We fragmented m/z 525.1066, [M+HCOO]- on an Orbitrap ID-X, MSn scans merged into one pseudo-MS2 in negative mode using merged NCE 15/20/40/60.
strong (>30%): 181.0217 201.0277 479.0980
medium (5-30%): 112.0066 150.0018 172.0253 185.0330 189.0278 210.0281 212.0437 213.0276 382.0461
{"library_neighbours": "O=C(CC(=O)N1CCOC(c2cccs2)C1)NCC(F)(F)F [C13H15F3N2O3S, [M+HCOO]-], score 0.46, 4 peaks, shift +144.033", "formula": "C21H19F3N4O4S", "fragments": "212.0437 C9H5F3N3-; 181.0217 C8H3F2N2O-; 150.0018 C7H4NOS-", "smiles": "Cc1cc(CSc2ccccc2C(=O)NCCNc2ccc(C(F)(F)F)cc2[N+](=O)[O-])on1"}
